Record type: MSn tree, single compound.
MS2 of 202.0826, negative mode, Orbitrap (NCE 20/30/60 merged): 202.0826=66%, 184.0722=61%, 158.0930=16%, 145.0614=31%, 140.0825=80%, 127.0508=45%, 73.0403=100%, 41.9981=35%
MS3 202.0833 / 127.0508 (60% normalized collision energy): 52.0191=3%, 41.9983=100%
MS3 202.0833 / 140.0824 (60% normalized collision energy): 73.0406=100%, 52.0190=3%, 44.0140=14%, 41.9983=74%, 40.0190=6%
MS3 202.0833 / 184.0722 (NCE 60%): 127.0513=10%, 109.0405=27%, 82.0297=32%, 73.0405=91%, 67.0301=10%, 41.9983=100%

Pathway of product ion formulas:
C7H12N3O4-, minus C2H5NO2 gives C5H7N2O2-
C7H12N3O4-, minus CH2O3 gives C6H10N3O-
C7H12N3O4-, minus H2O gives C7H10N3O3-
Q: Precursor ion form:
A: [M-H]-
Q: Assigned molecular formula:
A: C7H13N3O4
Q: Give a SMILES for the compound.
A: C(CC(N)=O)C(NC(=O)CN)C(=O)O
Q: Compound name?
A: Glycyl-l-glutamine
